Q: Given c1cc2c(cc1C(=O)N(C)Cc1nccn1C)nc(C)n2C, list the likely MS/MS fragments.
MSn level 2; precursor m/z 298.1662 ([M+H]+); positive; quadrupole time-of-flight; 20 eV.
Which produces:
95.0611 19
173.0716 100
267.1247 6
298.1670 28
Ion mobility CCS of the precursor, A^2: 176.1
